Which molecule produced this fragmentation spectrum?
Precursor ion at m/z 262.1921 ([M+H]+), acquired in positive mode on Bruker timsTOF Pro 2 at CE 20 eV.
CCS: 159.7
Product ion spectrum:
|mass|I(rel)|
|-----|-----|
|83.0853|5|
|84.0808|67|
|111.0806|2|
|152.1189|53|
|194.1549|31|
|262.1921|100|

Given [M+H]+, one obtains M = 262.1921 - 1.0073 = 261.1848 Da.
Q: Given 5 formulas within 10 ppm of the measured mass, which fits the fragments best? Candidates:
C12H24FN3O2 -1.7 ppm, 100%
C15H23N3O +2.7 ppm, 100%
C13H28NO2P -3.6 ppm, 80%
C14H28ClNO -4.3 ppm, 45%
C8H20FN9 +8.6 ppm, 80%
Parsimony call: C15H23N3O (+2.7 ppm, RDBE 6) beats C12H24FN3O2, which covers the fragments equally but needs more heteroatom kinds.
Interpreting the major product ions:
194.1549 C12H20NO+, loss of C3H4N2
152.1189 C8H14N3+, loss of C7H10O
84.0808 C5H10N+, loss of C10H14N2O; tetrahydropyridinium (piperidine type)
83.0853 C6H11+, loss of C9H13N3O
Bond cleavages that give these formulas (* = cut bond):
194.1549 *C1CCCN(C(=O)CC2CCCC2)C1
152.1189 *N1CCCC(n2cccn2)C1
84.0808 *C1CCCN(*)C1
83.0853 *CC1CCCC1
Spectrum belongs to 2-cyclopentyl-1-[3-(1H-pyrazol-1-yl)piperidin-1-yl]ethan-1-one (C15H23N3O); structure given as C1CC(n2cccn2)CN(C(=O)CC2CCCC2)C1.
Be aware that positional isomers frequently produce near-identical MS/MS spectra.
